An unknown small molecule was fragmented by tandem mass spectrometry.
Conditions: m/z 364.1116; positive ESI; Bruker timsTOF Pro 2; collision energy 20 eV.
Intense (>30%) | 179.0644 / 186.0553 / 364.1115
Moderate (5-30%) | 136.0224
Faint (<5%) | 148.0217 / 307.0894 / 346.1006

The [M+H]+ assignment implies a neutral mass of 364.1116 - 1.0073 = 363.1043 Da.
108 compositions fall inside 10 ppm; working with C20H17N3O2S (+0.5 ppm; RDBE 14).
Identify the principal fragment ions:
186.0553 C11H8NO2+, loss of C9H10N2S
179.0644 C9H11N2S+, loss of C11H7NO2
136.0224 C7H6NS+, loss of C13H12N2O2
Which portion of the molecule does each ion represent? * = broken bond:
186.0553 *C(=O)c1cnc2ccc(C)cc2c1O
179.0644 *N(C)Cc1nc2ccccc2s1
136.0224 *c1nc2ccccc2s1
On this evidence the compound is N-[(1,3-benzothiazol-2-yl)methyl]-4-hydroxy-N,6-dimethylquinoline-3-carboxamide (C20H17N3O2S), SMILES Cc1ccc2ncc(C(=O)N(C)Cc3nc4ccccc4s3)c(O)c2c1.
